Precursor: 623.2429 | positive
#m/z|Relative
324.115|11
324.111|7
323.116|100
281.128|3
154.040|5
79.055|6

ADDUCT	[2M+Na]+
FORMULA	C17H17FN2O2
PRECURSOR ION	C34H34F2N4NaO4+
SMILES	COc1ccc(C(=O)N(Cc2ccccn2)C2CC2)c(F)c1
INSTRUMENT	Bruker timsTOF Pro 2
COLLISION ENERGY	60 eV
CCS	244.1
